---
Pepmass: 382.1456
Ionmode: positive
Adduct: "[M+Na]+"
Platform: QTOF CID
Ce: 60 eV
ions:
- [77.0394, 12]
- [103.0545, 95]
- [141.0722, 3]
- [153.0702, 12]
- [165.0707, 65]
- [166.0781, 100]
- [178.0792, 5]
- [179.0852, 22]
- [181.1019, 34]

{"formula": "C20H25NO3S", "smiles": "CC(C)CS(=O)(=O)CC(=O)NC(C)(c1ccccc1)c1ccccc1", "name": "N-(1,1-diphenylethyl)-2-(2-methylpropanesulfonyl)acetamide"}
